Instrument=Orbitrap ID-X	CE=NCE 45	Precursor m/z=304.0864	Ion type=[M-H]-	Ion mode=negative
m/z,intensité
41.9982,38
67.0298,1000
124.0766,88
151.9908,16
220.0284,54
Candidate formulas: C8H15F4N5OS (+1.1 ppm), C15H16ClN3O2 (+1.9 ppm), C14H16N3O3P (+2.5 ppm), C11H9F2N9 (-4.0 ppm), C13H12F5N3 (-4.8 ppm); 24 CHNOPSFCl formulas within 5 ppm
Composition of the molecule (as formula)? C15H16ClN3O2
Assign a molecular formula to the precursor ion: C15H15ClN3O2-
Seeing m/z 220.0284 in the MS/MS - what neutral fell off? C5H8O
List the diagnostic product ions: 41.9982 = cyanate
2D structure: O=C(Nc1cccc(Cl)c1)c1ccnn1C1CCOCC1
